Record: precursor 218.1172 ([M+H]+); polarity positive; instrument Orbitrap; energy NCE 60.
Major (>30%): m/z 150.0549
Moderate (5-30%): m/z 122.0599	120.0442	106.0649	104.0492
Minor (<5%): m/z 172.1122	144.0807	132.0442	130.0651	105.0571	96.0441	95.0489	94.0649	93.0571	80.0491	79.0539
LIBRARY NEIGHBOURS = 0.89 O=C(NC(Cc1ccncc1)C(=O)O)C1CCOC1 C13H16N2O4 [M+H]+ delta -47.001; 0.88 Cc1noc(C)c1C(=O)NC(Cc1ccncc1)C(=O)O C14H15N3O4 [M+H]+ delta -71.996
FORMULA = C13H15NO2
PRECURSOR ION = C13H16NO2+
SMILES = O=C(O)C1(c2cccnc2)CC2(CCC2)C1
